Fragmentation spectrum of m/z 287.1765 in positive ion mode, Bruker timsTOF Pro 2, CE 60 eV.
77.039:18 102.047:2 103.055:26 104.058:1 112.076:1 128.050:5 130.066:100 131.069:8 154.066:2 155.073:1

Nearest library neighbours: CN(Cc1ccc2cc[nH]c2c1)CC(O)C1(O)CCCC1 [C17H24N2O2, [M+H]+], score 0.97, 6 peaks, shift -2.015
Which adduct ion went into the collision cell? [M+H]+
Molecule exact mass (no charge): 286.1681
Candidate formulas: C15H27O3P (-1.9 ppm), C7H23FN8OS (-2.6 ppm), C17H22N2O2 (+3.8 ppm), C7H20F2N8O2 (+5.2 ppm); 18 CHNOPSFCl formulas within 10 ppm
Proposed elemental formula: C17H22N2O2
Q: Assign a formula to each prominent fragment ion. 130.066 C9H8N+; 128.050 C9H6N+; 77.039 C6H5+
Putative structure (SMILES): C1(C(=O)N(C)Cc2cccc3[nH]ccc23)CC(OCC)C1
